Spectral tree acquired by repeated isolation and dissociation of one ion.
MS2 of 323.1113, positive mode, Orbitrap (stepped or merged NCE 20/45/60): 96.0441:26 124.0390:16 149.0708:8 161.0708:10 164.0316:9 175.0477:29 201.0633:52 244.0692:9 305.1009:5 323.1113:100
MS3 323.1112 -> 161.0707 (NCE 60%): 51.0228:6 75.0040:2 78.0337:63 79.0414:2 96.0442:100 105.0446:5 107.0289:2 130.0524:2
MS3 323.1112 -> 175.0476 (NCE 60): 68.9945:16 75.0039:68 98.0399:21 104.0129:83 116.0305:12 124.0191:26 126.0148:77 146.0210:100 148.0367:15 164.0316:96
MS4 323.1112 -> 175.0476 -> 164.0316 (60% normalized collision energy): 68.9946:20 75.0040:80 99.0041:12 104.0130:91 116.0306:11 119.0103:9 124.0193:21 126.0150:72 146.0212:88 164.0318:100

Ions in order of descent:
C15H14F3N4O+ -(C6H5F3N2)-> C9H9N2O+
C15H14F3N4O+ -(C8H8N2O)-> C7H6F3N2+
{"adduct": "[M+H]+", "formula": "C15H13F3N4O", "smiles": "O=C(NC1CN(c2cc(C(F)(F)F)ccn2)C1)c1ccccn1"}
